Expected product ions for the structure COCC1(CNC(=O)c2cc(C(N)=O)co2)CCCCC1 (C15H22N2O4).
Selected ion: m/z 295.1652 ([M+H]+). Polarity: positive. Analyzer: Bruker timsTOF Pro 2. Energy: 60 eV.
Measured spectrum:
STRONG (over 30%):
92.9976 [C5HO2+], 120.9923 [C6HO3+], 95.0133 [C5H3O2+]
MEDIUM (5 to 30%):
138.0189 [C6H4NO3+], 81.0705 [C6H9+], 67.0547 [C5H7+], 120.0085 [C6H2NO2+], 79.0547 [C6H7+], 110.0240 [C5H4NO2+]
WEAK (up to 5%):
82.0292 [C4H4NO+], 77.0388, 109.1012 [C8H13+], 65.0025 [C4HO+], 91.0543 [C7H7+], 65.0392 [C5H5+], 70.0292
CCS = 173.4
